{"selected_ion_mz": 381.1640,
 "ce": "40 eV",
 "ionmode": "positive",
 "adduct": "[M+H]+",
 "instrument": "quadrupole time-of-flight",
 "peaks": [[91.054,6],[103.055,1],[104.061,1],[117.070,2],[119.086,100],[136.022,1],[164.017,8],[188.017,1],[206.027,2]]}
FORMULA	C22H24N2O2S
SMILES	Cc1ccc(CN(C(=O)CC2Sc3ccccc3NC2=O)C2CC2)cc1C
